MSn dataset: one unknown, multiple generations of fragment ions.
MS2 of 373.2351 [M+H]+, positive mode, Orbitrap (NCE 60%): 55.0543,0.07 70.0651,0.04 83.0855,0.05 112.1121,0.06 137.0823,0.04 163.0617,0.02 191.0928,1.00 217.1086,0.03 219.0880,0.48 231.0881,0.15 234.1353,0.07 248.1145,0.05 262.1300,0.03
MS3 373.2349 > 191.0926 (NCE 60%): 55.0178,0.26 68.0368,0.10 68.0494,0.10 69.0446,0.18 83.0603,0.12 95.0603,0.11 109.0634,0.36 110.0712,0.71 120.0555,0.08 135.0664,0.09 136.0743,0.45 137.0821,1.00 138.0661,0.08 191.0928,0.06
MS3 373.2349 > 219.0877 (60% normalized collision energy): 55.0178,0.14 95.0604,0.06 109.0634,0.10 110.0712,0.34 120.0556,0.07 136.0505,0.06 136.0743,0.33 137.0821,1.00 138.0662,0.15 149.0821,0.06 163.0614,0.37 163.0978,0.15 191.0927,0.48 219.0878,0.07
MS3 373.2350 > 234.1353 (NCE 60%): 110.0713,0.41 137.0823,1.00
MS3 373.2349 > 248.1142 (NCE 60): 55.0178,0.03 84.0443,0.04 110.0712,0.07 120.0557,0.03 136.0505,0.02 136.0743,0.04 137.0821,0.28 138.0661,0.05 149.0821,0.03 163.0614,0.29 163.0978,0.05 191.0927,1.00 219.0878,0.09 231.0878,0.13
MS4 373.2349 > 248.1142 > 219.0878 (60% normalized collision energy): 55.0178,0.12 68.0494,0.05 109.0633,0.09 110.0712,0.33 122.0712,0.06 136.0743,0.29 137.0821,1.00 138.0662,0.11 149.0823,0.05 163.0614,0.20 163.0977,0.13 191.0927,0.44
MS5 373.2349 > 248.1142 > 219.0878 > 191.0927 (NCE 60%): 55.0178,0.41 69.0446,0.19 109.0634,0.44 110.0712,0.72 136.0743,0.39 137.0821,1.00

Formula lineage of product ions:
C19H29N6O2+ -(C10H18N2O)-> C9H11N4O+
C19H29N6O2+ -(C9H18N2)-> C10H11N4O2+
C19H29N6O2+ -(C8H13NO)-> C11H16N5O+
C19H29N6O2+ -(C8H15N)-> C11H14N5O2+ -(CH3N)-> C10H11N4O2+ -(CO)-> C9H11N4O+
What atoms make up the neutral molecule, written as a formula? C19H28N6O2. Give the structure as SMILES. O=C(Nc1cnc(N2CCNCC2)nc1)C1CC(=O)N(C2CCCCC2)C1.
